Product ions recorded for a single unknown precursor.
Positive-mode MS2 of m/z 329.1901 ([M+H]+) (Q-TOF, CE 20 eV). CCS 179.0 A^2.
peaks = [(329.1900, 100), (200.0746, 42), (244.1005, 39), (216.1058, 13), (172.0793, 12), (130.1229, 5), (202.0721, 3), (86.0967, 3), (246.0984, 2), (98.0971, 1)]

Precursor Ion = C16H29N2O3S+
Fragments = 244.1005 C11H18NO3S+; 216.1058 C10H18NO2S+; 200.0746 C9H14NO2S+
Neutral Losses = C5H11N (piperidine) to 244.1005
Formula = C16H28N2O3S
Rdbe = 4
Smiles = COC1CN(C(=O)CSCC(=O)N2CCCCC2)CCC1C
